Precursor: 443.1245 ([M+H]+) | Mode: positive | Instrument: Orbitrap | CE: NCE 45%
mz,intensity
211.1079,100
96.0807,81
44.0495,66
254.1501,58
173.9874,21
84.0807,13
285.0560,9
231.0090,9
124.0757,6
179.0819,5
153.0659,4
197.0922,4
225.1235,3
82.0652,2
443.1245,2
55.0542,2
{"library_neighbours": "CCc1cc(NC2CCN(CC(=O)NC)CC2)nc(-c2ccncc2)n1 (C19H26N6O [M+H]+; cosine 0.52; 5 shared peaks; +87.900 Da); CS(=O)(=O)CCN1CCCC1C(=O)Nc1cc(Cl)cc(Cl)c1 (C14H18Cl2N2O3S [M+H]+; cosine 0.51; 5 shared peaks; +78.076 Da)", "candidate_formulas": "C19H24Cl2N4O4 (-0.5 ppm), C12H25F2N2O11P (+1.9 ppm), C13H28ClFN2O9S (-3.6 ppm); 159 CHNOPSFCl formulas within 5 ppm", "formula": "C19H24Cl2N4O4", "fragments": "211.1079 C10H15N2O3+; 96.0807 C6H10N+; 44.0495 C2H6N+", "groups": "amide, imide, methoxy, tertiary amine, urea, benzene ring, piperidine", "smiles": "COCCN1C(=O)CN(C2CCN(CC(=O)Nc3ccc(Cl)c(Cl)c3)CC2)C1=O"}
